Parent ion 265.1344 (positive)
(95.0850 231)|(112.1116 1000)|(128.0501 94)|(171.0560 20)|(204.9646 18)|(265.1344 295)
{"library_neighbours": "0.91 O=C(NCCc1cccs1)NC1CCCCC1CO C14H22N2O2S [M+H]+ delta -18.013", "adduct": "[M+H]+", "candidate_formulas": "C14H17FN2O2 (-1.1 ppm), C16H21ClO (-3.7 ppm), C9H17F5N2O (+3.9 ppm); 8 CHNOPSFCl formulas within 5 ppm", "formula": "C14H17FN2O2", "fragments": "112.1116 C7H14N+, 95.0850 C7H11+", "smiles": "OC1(CNc2nc3c(F)cccc3o2)CCCCC1", "instrument": "Orbitrap ID-X", "collision_energy": "NCE 20%"}
